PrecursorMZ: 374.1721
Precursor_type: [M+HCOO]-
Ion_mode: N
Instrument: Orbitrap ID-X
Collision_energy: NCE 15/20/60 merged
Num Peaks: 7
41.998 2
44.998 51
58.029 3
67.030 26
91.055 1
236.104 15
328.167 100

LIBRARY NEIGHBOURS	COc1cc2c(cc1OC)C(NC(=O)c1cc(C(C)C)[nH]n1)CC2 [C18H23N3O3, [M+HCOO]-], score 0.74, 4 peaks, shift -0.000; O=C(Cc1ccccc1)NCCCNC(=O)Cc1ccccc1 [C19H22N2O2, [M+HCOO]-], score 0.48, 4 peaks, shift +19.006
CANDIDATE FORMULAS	C18H23N3O3 (-0.1 ppm), C15H27ClF3NO (+1.7 ppm), C14H27F3NO2P (+2.3 ppm); 16 CHNOPSFCl formulas within 5 ppm
FORMULA	C18H23N3O3
FRAGMENTS	328.167 C18H22N3O3-, 236.104 C11H14N3O3-, 67.030 C3H3N2-
SMILES	O=C(COCc1ccccc1)NC1CC(Cn2ccnc2)CC1O
